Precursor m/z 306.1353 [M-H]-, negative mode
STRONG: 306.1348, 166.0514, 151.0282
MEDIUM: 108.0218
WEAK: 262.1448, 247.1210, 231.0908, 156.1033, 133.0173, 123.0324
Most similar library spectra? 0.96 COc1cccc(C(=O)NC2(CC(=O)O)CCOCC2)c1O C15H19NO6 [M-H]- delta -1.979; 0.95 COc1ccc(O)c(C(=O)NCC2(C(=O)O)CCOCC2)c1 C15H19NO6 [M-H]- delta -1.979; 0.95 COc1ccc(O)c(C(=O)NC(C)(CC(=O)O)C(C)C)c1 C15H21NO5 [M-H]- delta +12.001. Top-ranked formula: C16H21NO5. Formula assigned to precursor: C16H20NO5-. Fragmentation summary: 166.0514 C8H8NO3-, 151.0282 C7H5NO3-, 108.0218 C6H4O2-. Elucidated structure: c1(O)c(OC)cccc1C(=O)NC1(CC(=O)O)CCCCC1. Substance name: 2-[1-(2-hydroxy-3-methoxybenzamido)cyclohexyl]acetic acid. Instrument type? Bruker timsTOF Pro 2. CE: stepped 20/40/60 eV. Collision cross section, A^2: 171.7.
